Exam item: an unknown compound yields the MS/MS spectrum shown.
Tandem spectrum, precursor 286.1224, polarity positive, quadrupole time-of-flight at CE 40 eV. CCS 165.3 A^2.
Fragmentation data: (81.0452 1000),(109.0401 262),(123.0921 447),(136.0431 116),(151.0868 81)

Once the [M+H]+ adduct is accounted for, M = 286.1224 - 1.0073 = 285.1151 Da.
Elemental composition C12H19N3O3S (+1.4 ppm, RDBE 5), picked from 29 formulas within 10 ppm.
Given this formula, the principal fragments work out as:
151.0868 C8H11N2O+, loss of C4H9NO2S
136.0431 C4H10NO2S+, loss of C8H10N2O
123.0921 C7H11N2+, loss of C5H9NO3S
109.0401 C5H5N2O+, loss of C7H15NO2S
81.0452 C4H5N2+, loss of C8H15NO3S
Portions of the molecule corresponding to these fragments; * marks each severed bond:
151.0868 *C(=O)Cc1ccn(C(C)C)n1
136.0431 *N1CC(S(C)(=O)=O)C1
123.0921 *Cc1ccn(C(C)C)n1
109.0401 *C(=O)Cc1ccn(*)n1
Result: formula C12H19N3O3S, SMILES CC(C)n1ccc(CC(=O)N2CC(S(C)(=O)=O)C2)n1
